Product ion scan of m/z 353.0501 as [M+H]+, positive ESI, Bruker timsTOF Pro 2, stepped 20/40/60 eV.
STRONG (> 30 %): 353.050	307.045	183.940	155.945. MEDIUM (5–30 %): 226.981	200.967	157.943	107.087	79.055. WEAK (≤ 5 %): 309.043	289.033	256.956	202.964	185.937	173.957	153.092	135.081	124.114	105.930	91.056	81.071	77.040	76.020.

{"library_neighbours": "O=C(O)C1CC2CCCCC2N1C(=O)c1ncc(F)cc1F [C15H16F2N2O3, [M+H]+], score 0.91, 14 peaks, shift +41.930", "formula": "C15H17BrN2O3", "fragments": "307.045 C14H16BrN2O+, 183.940 C6H3BrNO+, 155.945 C5H3BrN+", "neutral_losses": "CH2O2 (formic acid (or H2O + CO)) to 307.045", "smiles": "O=C(O)C1CC2CCCCC2N1C(=O)c1ccc(Br)cn1"}
